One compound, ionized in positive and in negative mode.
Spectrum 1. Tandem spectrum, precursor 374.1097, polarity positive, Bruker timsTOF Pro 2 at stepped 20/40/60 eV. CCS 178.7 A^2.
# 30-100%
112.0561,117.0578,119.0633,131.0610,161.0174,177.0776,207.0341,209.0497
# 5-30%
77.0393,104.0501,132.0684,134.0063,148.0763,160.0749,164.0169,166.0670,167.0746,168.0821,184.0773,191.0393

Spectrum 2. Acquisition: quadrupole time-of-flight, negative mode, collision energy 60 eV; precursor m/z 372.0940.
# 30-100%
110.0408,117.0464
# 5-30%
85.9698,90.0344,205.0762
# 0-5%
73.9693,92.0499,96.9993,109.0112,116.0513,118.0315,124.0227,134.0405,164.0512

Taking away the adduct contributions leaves 373.1024 from 374.1097 as [M+H]+; 373.1013 from 372.0940 as [M-H]-.
- Which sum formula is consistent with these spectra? C17H16FN5O2S
- Main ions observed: from the [M+H]+ precursor, 209.0497 C8H9N4OS+; 168.0821 C9H11FNO+; 166.0670 C9H9FNO+; 164.0169 C8H6NOS+; 112.0561 C6H7FN+
- Known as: N-(2-fluorophenyl)-2-[(1-phenyl-1H-1,2,3,4-tetrazol-5-yl)methanesulfinyl]propanamide
- Structure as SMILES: CC(C(=O)Nc1ccccc1F)S(=O)Cc1nnnn1-c1ccccc1
